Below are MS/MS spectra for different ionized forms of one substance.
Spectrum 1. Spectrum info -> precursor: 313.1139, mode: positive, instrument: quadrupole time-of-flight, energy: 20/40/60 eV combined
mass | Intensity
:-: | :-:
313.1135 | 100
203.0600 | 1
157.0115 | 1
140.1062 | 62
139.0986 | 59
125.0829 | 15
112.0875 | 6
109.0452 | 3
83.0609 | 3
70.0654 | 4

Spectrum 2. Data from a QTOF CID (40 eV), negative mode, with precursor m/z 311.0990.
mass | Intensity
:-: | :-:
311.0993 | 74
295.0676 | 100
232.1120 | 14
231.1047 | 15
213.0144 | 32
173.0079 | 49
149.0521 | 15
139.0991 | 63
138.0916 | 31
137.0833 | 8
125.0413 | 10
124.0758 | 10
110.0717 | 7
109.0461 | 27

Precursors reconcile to 312.1066 from 313.1139 as [M+H]+; 312.1063 from 311.0990 as [M-H]-.
formula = C13H17FN4O2S
fragments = from the [M+H]+ precursor, 112.0875 C5H10N3+; 109.0452 C7H6F+
smiles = c1(F)ccc(S(=O)(=O)Nc2nc(C(C)C)nn2C)cc1C
